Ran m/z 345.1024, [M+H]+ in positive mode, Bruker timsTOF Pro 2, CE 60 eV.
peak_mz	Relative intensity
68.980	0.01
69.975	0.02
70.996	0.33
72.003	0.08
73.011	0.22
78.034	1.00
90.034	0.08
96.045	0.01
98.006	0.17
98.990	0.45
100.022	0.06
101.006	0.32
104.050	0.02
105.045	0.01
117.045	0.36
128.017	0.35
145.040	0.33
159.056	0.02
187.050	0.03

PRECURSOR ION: C16H17N4O3S+
FRAGMENTS: 117.045 C7H5N2+; 98.990 C4H3OS+; 78.034 C5H4N+
FORMULA: C16H16N4O3S
SMILES: COc1nscc1CN(C)C(=O)c1c(-c2ccccn2)noc1C
